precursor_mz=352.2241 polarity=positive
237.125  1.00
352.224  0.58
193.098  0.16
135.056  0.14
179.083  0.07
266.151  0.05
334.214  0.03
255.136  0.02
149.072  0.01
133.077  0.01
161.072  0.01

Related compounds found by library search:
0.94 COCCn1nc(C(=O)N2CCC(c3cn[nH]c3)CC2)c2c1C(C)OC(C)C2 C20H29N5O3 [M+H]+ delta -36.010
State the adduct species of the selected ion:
[M+H]+
Predicted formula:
C18H29N3O4
Moieties:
amide; alcohol; methoxy; pyrazole
Translate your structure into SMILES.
COCCn1nc(C(=O)N2CC(C(C)(C)O)C2)c2c1C(C)OC(C)C2
Instrument:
Bruker timsTOF Pro 2
Collision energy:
stepped 20/40/60 eV
CCS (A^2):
188.4
